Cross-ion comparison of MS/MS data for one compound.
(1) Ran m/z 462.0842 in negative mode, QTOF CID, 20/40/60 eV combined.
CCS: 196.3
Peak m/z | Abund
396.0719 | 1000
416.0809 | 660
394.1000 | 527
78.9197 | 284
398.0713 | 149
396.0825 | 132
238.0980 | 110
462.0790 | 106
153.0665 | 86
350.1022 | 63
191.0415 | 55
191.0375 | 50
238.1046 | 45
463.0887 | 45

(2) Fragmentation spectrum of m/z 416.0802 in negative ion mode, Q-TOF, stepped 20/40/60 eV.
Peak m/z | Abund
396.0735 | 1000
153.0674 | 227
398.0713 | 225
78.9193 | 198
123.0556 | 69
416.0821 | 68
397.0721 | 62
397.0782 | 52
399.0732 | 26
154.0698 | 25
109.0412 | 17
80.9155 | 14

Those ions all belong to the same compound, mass 417.0860 from 462.0842 as [M+HCOO]-; 417.0875 from 416.0802 as [M-H]-.
Deduce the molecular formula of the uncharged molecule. C17H22BrF2N3O2
Give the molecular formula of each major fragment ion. from the [M+HCOO]- precursor, 416.0809 C17H21BrF2N3O2-, 396.0719 C17H20BrFN3O2-, 153.0665 C7H9N2O2-, 78.9197 Br-
Annotated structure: O=C(NC1CCN(c2ccccc2Br)C1)C1COCCN1CC(F)F
